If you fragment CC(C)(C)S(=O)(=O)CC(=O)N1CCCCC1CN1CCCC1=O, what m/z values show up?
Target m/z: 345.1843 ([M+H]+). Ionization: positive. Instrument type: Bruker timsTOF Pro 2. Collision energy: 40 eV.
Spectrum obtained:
81.071, 3 C6H9+; 98.061, 8 C5H8NO+; 98.097, 12 C6H12N+; 140.108, 28 C8H14NO+; 154.123, 3 C9H16NO+; 165.139, 69 C10H17N2+; 166.137, 10; 183.150, 100 C10H19N2O+
CCS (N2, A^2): 175.4
